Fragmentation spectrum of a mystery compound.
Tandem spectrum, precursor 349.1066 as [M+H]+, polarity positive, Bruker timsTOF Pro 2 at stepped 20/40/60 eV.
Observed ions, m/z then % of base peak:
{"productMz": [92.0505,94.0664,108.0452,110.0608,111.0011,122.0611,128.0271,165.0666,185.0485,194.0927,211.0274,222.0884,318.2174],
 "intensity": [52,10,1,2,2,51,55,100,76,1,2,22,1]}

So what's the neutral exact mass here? 348.0989. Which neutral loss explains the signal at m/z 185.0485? C8H8N2O2. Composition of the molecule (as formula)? C16H17ClN4O3. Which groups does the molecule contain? amide, methoxy, urea, benzene ring, pyridine, aryl chloride. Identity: N-(4-chlorophenyl)-2-({[(2-methoxypyridin-3-yl)methyl]carbamoyl}amino)acetamide. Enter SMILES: COc1ncccc1CNC(=O)NCC(=O)Nc1ccc(Cl)cc1.
